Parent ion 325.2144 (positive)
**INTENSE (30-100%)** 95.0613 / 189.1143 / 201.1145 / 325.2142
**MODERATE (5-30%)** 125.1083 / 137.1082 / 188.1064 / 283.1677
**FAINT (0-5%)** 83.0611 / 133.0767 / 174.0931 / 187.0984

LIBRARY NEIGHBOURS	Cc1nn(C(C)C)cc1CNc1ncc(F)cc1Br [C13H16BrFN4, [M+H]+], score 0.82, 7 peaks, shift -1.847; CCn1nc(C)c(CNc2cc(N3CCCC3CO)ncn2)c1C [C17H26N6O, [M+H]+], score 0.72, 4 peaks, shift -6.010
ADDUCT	[M+H]+
FORMULA	C18H24N6
PRECURSOR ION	C18H25N6+
RDBE	10
SMILES	c1(-c2n[nH]c(C)n2)ccc(C)c(NCc2cn(C(C)C)nc2C)c1
INSTRUMENT	Bruker timsTOF Pro 2
COLLISION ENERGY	20/40/60 eV combined
CCS	174.9
